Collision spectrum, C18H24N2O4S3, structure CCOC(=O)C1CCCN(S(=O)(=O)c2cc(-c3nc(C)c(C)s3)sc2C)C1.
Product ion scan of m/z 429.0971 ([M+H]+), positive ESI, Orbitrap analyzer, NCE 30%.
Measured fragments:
82.0647: 9 C5H8N+ | 156.1017: 9 C8H14NO2+ | 158.1168: 8 C8H16NO2+ | 208.0246: 100 C10H10NS2+ | 209.0326: 34 C10H11NS2+ | 210.0399: 9 C10H12NS2+ | 222.0404: 9 | 224.0194: 14 C10H10NOS2+ | 226.0351: 7 C10H12NOS2+ | 271.9865: 24 C10H10NO2S3+ | 291.0982: 22 | 301.0133: 17 C11H13N2O2S3+ | 319.0930: 63 | 355.0598: 85 C15H19N2O2S3+ | 383.0548: 34 C16H19N2O3S3+ | 429.0969: 32 C18H25N2O4S3+
